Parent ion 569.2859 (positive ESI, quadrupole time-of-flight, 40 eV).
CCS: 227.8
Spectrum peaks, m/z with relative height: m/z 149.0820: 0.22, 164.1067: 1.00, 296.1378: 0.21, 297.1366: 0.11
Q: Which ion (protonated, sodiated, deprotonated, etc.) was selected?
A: [2M+Na]+
Q: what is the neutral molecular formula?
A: C15H19N3O2
Q: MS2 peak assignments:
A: 296.1378 C15H19N3NaO2+; 164.1067 C10H14NO+
Q: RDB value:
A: 8
Q: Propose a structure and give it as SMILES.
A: CCOc1ccccc1N(C)Cc1noc(C2CC2)n1
Q: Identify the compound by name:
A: N-[(5-cyclopropyl-1,2,4-oxadiazol-3-yl)methyl]-2-ethoxy-N-methylaniline
